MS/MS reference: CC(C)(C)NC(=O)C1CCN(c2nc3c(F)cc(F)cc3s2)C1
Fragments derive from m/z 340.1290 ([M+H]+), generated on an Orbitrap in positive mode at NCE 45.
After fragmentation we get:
57.0695:184[C4H9+] 239.0446:27[C11H9F2N2S+] 249.0288:126[C12H7F2N2S+] 267.0394:999[C12H9F2N2OS+] 284.0662:198[C12H12F2N3OS+]
